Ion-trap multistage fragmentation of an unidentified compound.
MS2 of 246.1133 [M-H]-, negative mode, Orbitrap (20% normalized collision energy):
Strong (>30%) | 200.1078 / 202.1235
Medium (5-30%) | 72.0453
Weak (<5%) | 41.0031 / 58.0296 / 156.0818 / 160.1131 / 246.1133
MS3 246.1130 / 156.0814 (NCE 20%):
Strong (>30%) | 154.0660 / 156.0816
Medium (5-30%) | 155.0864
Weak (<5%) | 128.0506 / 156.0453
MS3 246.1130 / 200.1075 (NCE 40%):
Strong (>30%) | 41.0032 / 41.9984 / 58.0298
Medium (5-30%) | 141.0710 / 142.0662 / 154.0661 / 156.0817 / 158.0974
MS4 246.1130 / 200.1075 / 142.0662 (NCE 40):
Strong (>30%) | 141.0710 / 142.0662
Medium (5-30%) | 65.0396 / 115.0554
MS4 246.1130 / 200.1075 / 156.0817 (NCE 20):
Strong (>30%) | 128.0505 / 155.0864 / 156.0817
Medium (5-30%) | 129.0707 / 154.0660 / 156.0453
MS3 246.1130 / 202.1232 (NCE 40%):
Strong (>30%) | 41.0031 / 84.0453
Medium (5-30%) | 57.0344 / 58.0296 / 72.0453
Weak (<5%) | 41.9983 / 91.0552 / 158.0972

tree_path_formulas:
C14H16NO3-, minus C3H6O3 gives C11H10N-
C14H16NO3-, minus CH2O2 gives C13H14NO-, minus C3H6O gives C10H8N-
C14H16NO3-, minus CH2O2 gives C13H14NO-, minus C2H4O gives C11H10N-
C14H16NO3-, minus CO2 gives C13H16NO-
- So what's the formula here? C14H17NO3
- Predicted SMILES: CC(=O)N1CCC(C(=O)O)(c2ccccc2)CC1
